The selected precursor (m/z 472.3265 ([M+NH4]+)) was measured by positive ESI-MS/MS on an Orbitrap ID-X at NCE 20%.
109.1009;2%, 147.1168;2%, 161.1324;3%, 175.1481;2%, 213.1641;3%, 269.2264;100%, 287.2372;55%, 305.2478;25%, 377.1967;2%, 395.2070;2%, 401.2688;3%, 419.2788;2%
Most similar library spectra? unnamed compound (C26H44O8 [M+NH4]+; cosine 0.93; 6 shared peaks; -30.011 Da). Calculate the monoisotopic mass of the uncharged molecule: 454.2931. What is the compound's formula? C25H42O7. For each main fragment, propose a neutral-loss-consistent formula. 305.2478 C20H33O2+; 287.2372 C20H31O+; 269.2264 C20H29+. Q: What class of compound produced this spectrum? Prenol lipids / Diterpenoids. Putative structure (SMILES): C=C1C(OC2OCC(O)C(O)C2O)CC2C(C)(C)C(O)CCC2(C)C1CCC(C)=CCO.
